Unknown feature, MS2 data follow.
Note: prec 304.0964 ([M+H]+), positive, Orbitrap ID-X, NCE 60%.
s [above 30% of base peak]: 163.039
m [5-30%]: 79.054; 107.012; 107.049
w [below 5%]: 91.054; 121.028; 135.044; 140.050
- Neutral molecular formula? C16H14FNO4
- Best-matching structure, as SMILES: O1CCOc2c1cccc2C(=O)Nc1ccc(F)c(OC)c1
